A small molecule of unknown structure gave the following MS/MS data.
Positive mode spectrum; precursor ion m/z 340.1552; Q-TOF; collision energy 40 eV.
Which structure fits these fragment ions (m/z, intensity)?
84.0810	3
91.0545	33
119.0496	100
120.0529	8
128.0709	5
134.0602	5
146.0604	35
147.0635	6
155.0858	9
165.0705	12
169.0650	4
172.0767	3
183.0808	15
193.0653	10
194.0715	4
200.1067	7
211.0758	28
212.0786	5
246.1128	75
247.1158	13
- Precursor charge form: [M+H]+
- Neutral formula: C20H21NO4
- Tentative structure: O=C(O)C1CCCN(C(=O)c2ccccc2COc2ccccc2)C1
